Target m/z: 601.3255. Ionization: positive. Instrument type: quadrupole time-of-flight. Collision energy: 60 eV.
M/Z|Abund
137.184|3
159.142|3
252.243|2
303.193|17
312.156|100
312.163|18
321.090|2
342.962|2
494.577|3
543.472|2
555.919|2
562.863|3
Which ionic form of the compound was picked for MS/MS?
[2M+Na]+
Molecule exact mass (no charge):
289.1678
Molecular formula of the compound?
C17H23NO3
